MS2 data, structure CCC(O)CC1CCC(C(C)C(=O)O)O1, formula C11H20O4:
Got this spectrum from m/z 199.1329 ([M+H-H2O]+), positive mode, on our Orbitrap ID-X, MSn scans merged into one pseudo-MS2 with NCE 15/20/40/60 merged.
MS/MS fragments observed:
DOMINANT [above 30% of base peak]: 43.0178 [C2H3O+] 55.0541 [C4H7+] 79.0540 [C6H7+] 81.0696 [C6H9+] 97.1009 [C7H13+] 107.0853 [C8H11+] 125.0958 [C8H13O+]
INTERMEDIATE [5-30%]: 181.1223 [C11H17O2+]
